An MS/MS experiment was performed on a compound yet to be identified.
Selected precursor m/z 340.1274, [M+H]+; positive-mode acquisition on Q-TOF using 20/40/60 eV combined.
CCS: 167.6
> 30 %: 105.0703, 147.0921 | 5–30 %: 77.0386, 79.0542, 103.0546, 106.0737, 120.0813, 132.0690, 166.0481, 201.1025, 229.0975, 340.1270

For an [M+H]+ ion, the uncharged species has mass 340.1274 - 1.0073 = 339.1201 Da.
Elemental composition C16H16F3N3O2 (+2.0 ppm, RDBE 9), picked from 64 formulas within 10 ppm.
Assigned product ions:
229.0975 C13H13N2O2+, loss of C3H4F3N
201.1025 C12H13N2O+, loss of C4H4F3NO
166.0481 C6H7F3NO+, loss of C10H10N2O
147.0921 C9H11N2+, loss of C7H6F3NO2
105.0703 C8H9+, loss of C8H8F3N3O2
103.0546 C8H7+, loss of C8H10F3N3O2
79.0542 C6H7+, loss of C10H10F3N3O2
77.0386 C6H5+, loss of C10H12F3N3O2; phenyl
Each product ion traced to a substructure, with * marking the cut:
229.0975 *C(=O)CC(*)c1nc(Cc2ccc(C)cc2)no1
166.0481 *C1CC(=O)N(CC(F)(F)F)C1
105.0703 *Cc1ccc(C)cc1
103.0546 *Cc1ccc(C)cc1
ID: c1(Cc2noc(C3CC(=O)N(CC(F)(F)F)C3)n2)ccc(C)cc1  FORMULA: C16H16F3N3O2
